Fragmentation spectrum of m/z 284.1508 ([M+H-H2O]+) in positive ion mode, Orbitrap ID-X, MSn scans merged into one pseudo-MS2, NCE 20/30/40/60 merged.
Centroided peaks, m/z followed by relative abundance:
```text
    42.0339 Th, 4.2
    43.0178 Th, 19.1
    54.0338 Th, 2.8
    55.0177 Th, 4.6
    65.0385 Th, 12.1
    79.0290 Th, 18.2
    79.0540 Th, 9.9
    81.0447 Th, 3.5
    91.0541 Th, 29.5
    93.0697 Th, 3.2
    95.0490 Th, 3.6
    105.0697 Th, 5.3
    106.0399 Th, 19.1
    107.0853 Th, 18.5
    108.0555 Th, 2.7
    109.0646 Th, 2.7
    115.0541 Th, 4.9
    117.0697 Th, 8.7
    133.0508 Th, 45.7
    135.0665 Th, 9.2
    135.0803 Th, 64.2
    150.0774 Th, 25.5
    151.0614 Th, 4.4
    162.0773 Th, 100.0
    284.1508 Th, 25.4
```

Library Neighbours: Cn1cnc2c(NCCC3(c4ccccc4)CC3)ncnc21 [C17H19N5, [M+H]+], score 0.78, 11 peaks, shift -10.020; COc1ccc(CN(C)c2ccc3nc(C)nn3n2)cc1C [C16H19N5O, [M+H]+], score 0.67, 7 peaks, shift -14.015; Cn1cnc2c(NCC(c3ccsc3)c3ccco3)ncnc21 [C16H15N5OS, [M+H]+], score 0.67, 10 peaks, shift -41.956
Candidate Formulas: C15H19N5O2 (+0.7 ppm), C11H24FNO7 (+1.4 ppm), C9H25Cl2N7 (-2.5 ppm), C12H20FN5O3 (-3.1 ppm), C10H20ClN9 (+3.5 ppm); 10 CHNOPSFCl formulas within 5 ppm
Formula: C15H19N5O2
Precursor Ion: C15H18N5O+
Fragments: 162.0773 C7H8N5+, 150.0774 C6H8N5+, 135.0803 C9H11O+, 133.0508 C6H5N4+, 91.0541 C7H7+
Groups: alcohol; furan; imidazole; pyrimidine
Smiles: N(CCC(O)c1cc(C)oc1C)c1ncnc2c1ncn2C
